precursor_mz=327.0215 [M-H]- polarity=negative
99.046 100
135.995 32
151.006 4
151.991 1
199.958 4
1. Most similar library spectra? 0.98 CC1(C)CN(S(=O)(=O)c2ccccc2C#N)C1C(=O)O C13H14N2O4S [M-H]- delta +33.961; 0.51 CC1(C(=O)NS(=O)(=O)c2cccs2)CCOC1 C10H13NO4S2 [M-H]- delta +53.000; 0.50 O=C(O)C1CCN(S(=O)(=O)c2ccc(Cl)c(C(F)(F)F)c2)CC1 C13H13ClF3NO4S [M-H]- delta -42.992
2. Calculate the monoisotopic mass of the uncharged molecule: 328.0285
3. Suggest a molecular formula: C13H13ClN2O4S
4. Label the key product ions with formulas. 199.958 C7H3ClNO2S-, 135.995 C7H3ClN-, 99.046 C5H7O2-
5. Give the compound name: 1-(4-chloro-2-cyanobenzenesulfonyl)-3,3-dimethylazetidine-2-carboxylic acid
6. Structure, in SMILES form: CC1(C)CN(S(=O)(=O)c2ccc(Cl)cc2C#N)C1C(=O)O
7. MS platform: Bruker timsTOF Pro 2
8. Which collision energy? 40 eV
9. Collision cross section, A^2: 169.4
